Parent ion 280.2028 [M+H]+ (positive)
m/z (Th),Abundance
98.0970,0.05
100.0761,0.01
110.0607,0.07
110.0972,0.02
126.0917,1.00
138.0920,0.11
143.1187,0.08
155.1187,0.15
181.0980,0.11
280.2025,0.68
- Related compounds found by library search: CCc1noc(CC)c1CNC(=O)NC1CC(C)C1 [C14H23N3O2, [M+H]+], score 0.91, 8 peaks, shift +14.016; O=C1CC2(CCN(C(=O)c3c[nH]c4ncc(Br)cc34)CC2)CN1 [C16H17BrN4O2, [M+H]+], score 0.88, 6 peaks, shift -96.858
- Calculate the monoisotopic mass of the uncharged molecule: 279.1947
- Empirical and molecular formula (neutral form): C15H25N3O2
- Structure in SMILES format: N(Cc1c(CC)noc1CC)C(=O)NC1CCCC1C
- Instrument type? Bruker timsTOF Pro 2
- Energy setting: 20 eV
- CCS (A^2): 172.5
